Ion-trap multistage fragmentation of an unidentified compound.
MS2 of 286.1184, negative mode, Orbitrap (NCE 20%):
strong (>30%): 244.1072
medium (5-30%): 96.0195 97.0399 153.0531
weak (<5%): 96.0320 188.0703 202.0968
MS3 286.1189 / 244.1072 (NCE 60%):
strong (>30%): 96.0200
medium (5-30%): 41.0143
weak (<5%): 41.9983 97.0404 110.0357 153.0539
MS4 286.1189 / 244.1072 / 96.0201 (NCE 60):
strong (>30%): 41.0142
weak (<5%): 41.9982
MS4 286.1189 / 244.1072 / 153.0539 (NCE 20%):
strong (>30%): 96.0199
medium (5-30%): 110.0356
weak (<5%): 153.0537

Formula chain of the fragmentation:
C15H16N3O3-, minus C2H2O gives C13H14N3O2-, minus C7H7 gives C6H7N3O2-
- How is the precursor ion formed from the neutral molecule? [M-H]-
- Which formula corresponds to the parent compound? C15H17N3O3
- Structure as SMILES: CC(=O)NC(Cc1ccccc1)C(=O)Nc1cc(C)on1
